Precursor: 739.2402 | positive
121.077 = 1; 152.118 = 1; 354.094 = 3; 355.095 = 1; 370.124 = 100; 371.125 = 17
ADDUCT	[2M+H]+
FORMULA	C16H20FN3O4S
SMILES	COc1cc(F)c(S(=O)(=O)NCC2CCn3ccnc3C2)cc1OC
INSTRUMENT	Bruker timsTOF Pro 2
COLLISION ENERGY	60 eV
CCS	266.4
